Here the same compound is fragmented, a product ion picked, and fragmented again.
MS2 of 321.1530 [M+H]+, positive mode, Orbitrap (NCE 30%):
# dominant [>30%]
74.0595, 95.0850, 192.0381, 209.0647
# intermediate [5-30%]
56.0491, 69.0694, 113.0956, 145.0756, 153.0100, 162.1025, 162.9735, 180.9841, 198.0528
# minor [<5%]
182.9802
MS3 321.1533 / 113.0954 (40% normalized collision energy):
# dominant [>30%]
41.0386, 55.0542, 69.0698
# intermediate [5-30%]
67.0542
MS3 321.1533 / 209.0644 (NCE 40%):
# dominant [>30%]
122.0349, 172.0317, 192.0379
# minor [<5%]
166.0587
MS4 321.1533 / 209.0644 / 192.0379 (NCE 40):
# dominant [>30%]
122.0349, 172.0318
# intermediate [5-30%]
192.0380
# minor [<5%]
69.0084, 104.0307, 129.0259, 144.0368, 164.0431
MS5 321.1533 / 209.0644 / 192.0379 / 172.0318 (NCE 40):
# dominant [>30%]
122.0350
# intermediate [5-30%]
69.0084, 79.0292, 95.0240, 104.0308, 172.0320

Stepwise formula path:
C13H20F3N4O2+, minus C6H7F3N4O gives C7H13O+
C13H20F3N4O2+, minus C7H12O gives C6H8F3N4O+, minus H3N gives C6H5F3N3O+, minus FH gives C6H4F2N3O+
Candidate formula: C13H19F3N4O2. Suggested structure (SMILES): CC1(C)CC(NC(=O)Nc2ccn(CC(F)(F)F)n2)CCO1.
